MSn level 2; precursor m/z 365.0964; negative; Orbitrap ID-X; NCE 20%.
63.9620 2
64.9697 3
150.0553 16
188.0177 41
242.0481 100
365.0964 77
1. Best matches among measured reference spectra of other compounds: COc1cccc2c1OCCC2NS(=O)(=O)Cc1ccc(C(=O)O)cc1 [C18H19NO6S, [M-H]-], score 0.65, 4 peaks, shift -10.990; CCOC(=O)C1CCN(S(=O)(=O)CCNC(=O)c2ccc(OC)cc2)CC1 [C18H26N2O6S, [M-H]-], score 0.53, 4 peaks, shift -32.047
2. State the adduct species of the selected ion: [M-H]-
3. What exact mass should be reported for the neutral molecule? 366.1050
4. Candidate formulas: C18H20F2N2S2 (+0.2 ppm), C15H19ClN6OS (+2.0 ppm), C11H24ClFN2O6S (+2.5 ppm), C17H19FN2O4S (-3.5 ppm), C21H19O4P (+4.3 ppm); 64 CHNOPSFCl formulas within 5 ppm
5. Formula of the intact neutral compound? C17H19FN2O4S
6. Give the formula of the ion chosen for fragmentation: C17H18FN2O4S-
7. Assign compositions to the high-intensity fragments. 242.0481 C10H12NO4S-, 64.9697 HO2S-
8. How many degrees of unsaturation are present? 9
9. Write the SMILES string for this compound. COc1cccc(C(=O)NCCS(=O)(=O)NCc2ccc(F)cc2)c1
